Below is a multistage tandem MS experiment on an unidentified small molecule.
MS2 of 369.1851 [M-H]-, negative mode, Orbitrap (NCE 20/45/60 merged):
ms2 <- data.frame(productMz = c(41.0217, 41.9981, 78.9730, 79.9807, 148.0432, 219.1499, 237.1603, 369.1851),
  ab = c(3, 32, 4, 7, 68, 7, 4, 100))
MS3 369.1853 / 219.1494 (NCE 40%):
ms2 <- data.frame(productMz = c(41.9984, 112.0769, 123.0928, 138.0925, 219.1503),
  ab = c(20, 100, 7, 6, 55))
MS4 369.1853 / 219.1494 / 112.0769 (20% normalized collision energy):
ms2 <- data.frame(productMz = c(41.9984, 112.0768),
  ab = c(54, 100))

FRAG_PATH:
C18H29N2O4S-, minus C5H10O3S gives C13H19N2O-, minus C7H9N gives C6H10NO-
Top-ranked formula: C18H30N2O4S. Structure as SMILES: O=C(NC1CCC(C(=O)NS(=O)(=O)CC2CCC2)CC1)C1CCCC1.
